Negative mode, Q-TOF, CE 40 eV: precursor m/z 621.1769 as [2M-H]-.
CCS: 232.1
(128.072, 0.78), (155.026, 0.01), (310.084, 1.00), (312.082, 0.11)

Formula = C15H18ClNO4
Smiles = COc1ccc(Cl)cc1CC(=O)N1CCC(C)(C(=O)O)C1
Name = 1-[2-(5-chloro-2-methoxyphenyl)acetyl]-3-methylpyrrolidine-3-carboxylic acid
